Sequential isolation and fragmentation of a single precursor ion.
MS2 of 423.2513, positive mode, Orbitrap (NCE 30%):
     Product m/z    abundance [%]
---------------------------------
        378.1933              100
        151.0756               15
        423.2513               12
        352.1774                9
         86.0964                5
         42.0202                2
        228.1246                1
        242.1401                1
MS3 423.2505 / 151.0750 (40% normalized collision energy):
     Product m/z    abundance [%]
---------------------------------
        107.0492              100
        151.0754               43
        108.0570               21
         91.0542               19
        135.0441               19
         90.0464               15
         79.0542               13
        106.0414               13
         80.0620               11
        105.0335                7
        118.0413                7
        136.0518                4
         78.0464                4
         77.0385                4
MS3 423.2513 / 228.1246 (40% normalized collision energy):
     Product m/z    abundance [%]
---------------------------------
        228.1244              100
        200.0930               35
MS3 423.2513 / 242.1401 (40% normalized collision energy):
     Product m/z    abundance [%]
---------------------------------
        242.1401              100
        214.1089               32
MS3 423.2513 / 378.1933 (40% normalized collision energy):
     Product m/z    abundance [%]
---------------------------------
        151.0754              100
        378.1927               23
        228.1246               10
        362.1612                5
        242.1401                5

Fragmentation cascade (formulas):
C23H31N6O2+, minus C14H20N6 gives C9H11O2+
C23H31N6O2+, minus C11H17NO2 gives C12H14N5+
C23H31N6O2+, minus C10H15NO2 gives C13H16N5+
C23H31N6O2+, minus C2H7N gives C21H24N5O2+
Adduct: [M+H]+
Formula: C23H30N6O2
Smiles: COc1ccc(Cc2nc3c4c(C)c(C)n(CCCN(C)C)c4ncn3n2)cc1OC
